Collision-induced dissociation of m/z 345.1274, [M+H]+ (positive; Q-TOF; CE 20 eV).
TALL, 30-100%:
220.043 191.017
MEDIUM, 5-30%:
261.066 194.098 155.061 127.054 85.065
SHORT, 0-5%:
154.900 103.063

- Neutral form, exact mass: 344.1195
- Report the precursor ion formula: C18H21N2O3S+
- Assign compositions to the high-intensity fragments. 220.043 C11H10NO2S+, 191.017 C10H7O2S+, 127.054 C10H7+, 85.065 C5H9O+
- What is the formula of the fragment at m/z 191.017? C10H7O2S+
- Product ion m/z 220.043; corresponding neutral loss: C7H11NO
- Formula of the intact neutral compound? C18H20N2O3S
- How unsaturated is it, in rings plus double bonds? 10
- Substructures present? nitrile; sulfonamide; benzene ring
- Report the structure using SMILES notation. S(=O)(=O)(c1ccc2ccccc2c1)N(CCC#N)C1CCOCC1
